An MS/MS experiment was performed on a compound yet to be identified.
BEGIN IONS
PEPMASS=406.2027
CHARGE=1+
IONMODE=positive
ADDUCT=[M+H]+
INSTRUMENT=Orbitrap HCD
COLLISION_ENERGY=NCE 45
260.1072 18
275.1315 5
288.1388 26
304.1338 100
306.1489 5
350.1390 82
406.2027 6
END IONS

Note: [M+H]+ assumed; M = 406.2027 - 1.0073 = 405.1954 Da.
Exam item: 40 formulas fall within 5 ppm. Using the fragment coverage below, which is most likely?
C16H29FN5O4P +3.2 ppm, 98%
C25H27NO4 +3.5 ppm, 100%
C17H28F5NO4 +3.9 ppm, 98%
C15H25F2N7O4 +4.5 ppm, 100%
Candidate C25H27NO4 preferred (+3.5 ppm, RDBE 13); candidates such as C15H25F2N7O4 achieve the same coverage only with more heteroatom kinds.
Working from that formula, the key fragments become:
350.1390 C21H20NO4+, loss of butene (C4H8)
306.1489 C20H20NO2+, loss of C5H8O2
304.1338 C20H18NO2+, loss of C5H10O2
288.1388 C20H18NO+, loss of C5H10O3
260.1072 C18H14NO+, loss of C7H14O3
Fragment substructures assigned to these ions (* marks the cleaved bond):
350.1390 *OC(C(=O)O)c1c(C)nc2ccccc2c1-c1ccc2c(c1)CCCO2
306.1489 *OC(*)c1c(C)nc2ccccc2c1-c1ccc2c(c1)CCCO2
304.1338 *OC(*)c1c(C)nc2ccccc2c1-c1ccc2c(c1)CCCO2
288.1388 *C(*)c1c(C)nc2ccccc2c1-c1ccc2c(c1)CCCO2
Formula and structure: C25H27NO4; Cc1nc2ccccc2c(-c2ccc3c(c2)CCCO3)c1C(OC(C)(C)C)C(=O)O
